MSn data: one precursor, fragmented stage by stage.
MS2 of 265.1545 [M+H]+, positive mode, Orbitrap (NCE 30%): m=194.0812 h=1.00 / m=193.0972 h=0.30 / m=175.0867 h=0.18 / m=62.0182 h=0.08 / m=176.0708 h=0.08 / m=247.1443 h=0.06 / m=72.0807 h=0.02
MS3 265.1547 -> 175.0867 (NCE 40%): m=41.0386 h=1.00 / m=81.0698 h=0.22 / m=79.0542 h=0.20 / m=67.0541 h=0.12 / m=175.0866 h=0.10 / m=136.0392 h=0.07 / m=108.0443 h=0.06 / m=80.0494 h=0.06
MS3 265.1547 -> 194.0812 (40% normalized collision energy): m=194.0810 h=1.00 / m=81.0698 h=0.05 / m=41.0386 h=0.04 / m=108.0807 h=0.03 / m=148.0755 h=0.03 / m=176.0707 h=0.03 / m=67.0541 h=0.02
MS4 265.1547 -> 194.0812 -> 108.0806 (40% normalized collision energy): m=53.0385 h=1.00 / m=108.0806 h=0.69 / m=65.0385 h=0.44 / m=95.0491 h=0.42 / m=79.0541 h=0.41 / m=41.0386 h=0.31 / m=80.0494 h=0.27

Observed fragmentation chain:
C14H21N2O3+ -(C4H10O2)-> C10H11N2O+
C14H21N2O3+ -(C4H9N)-> C10H12NO3+ -(C3H2O3)-> C7H10N+
{"formula": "C14H20N2O3", "smiles": "Cc1cc(=O)c(C(=O)NC(C)(C)CO)cn1C1CC1"}
